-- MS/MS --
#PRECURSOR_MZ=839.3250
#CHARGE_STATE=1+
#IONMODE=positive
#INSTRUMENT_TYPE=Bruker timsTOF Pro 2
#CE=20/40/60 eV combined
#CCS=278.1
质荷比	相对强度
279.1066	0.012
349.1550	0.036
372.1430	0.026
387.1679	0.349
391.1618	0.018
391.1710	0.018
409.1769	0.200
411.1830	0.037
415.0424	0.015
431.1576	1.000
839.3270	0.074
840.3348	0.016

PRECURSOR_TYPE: [2M+Na]+. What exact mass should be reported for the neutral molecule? 408.1685. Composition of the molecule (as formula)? C23H24N2O5. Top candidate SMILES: COc1cc2c(cc1OC)C(CC(=O)O)N(C(=O)c1cc3ccccc3n1C)CC2.
